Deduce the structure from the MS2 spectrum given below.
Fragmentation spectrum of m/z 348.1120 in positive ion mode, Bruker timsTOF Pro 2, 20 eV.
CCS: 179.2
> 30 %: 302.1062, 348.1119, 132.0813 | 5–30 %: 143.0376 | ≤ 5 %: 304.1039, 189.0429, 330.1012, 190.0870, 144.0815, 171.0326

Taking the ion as [M+H]+, the neutral mass is 348.1120 - 1.0073 = 347.1047 Da.
Accurate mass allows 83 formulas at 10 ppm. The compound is C17H18ClN3O3 (+3.0 ppm, 10 rings plus double bonds).
Explaining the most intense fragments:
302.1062 C16H17ClN3O+, loss of formic acid (or H2O + CO) (CH2O2)
143.0376 C6H8ClN2+, loss of C11H11NO3
132.0813 C9H10N+, loss of C8H9ClN2O3
Substructure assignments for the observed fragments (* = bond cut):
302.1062 *C1Cc2ccccc2CN1C(=O)Cn1nc(C)c(Cl)c1C
143.0376 *Cn1nc(C)c(Cl)c1C
132.0813 *C1Cc2ccccc2CN1*
Solution: 2-[2-(4-chloro-3,5-dimethyl-1H-pyrazol-1-yl)acetyl]-1,2,3,4-tetrahydroisoquinoline-3-carboxylic acid (C17H18ClN3O3), SMILES Cc1nn(CC(=O)N2Cc3ccccc3CC2C(=O)O)c(C)c1Cl.
